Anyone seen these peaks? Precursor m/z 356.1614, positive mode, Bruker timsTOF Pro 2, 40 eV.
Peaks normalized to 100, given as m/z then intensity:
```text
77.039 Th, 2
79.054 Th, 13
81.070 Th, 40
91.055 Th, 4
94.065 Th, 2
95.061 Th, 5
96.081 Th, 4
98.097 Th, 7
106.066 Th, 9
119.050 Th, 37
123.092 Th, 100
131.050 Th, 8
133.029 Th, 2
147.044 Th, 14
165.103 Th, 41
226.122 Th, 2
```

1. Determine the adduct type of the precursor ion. [M+H]+
2. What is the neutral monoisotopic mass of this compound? 355.1532
3. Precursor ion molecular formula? C19H22N3O4+
4. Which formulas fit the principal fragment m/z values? 165.103 C9H13N2O+, 147.044 C9H7O2+, 131.050 C9H7O+, 123.092 C7H11N2+, 119.050 C8H7O+, 106.066 C7H8N+, 81.070 C6H9+, 79.054 C6H7+
5. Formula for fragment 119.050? C8H7O+
6. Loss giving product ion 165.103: C10H9NO3
7. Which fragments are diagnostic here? 91.055 = benzyl/tropylium
8. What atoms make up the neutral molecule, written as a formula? C19H21N3O4
9. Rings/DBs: 11
10. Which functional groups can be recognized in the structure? lactone; amide; benzene ring
11. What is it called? N-[1-(5-methyl-1,2,4-oxadiazol-3-yl)cyclohexyl]-1-oxo-3,4-dihydro-1H-2-benzopyran-3-carboxamide
12. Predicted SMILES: Cc1nc(C2(NC(=O)C3Cc4ccccc4C(=O)O3)CCCCC2)no1
